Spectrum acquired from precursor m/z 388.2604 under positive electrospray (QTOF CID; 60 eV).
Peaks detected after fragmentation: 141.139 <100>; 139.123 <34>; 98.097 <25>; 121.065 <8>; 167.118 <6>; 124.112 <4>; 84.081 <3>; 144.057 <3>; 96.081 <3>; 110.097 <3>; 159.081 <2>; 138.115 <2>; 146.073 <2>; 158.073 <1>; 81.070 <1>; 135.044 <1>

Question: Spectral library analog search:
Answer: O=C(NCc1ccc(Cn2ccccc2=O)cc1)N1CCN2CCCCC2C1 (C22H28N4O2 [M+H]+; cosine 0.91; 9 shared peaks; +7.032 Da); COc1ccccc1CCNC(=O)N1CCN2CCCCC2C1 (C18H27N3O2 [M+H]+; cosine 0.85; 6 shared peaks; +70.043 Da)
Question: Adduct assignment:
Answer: [M+H]+
Question: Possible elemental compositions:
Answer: C22H33N3O3 (+2.4 ppm), C20H30FN7 (-4.0 ppm), C27H33NO (-8.0 ppm), C14H32F3N7O2 (-9.9 ppm); 31 CHNOPSFCl formulas within 10 ppm
Question: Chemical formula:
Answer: C22H33N3O3
Question: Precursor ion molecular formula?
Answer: C22H34N3O3+
Question: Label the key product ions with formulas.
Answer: 141.139 C8H17N2+; 139.123 C8H15N2+; 98.097 C6H12N+
Question: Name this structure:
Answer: N-{[4-(4-methoxyphenyl)oxan-4-yl]methyl}-octahydro-1H-pyrido[1,2-a]pyrazine-2-carboxamide
Question: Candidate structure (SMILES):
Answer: COc1ccc(C2(CNC(=O)N3CCN4CCCCC4C3)CCOCC2)cc1
